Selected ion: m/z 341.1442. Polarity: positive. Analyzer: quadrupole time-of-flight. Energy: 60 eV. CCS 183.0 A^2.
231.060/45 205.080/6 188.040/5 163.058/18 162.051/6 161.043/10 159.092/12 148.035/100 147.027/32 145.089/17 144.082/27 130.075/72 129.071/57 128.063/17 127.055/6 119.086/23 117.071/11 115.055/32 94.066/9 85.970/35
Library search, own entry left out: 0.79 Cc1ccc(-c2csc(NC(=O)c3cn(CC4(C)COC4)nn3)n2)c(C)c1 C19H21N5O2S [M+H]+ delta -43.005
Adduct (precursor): [M+H]+
Mass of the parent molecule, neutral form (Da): 340.1358
Possible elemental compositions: C16H27Cl2FO2 (-0.9 ppm), C17H25ClN2OS (-2.0 ppm), C18H20N4OS (+3.4 ppm), C12H22F2N4O3S (-3.4 ppm); 61 CHNOPSFCl formulas within 10 ppm
Elemental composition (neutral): C18H20N4OS
Going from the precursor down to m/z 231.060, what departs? C6H10N2
Which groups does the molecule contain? urea; benzene ring; thiazole
Any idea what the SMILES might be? Cc1ccc(-c2cnc(NC(=O)NCCn3cccc3)s2)c(C)c1
